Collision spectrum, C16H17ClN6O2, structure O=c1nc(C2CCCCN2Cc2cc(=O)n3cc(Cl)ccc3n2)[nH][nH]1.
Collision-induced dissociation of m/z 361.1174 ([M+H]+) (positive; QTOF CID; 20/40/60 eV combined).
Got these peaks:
82.066 24
83.073 22
111.995 46
120.081 58
139.006 53
152.082 48
165.022 214
167.035 34
193.017 360
233.104 43
248.095 50
258.080 41
262.075 22
276.090 999
361.118 381
Ion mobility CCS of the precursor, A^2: 184.0
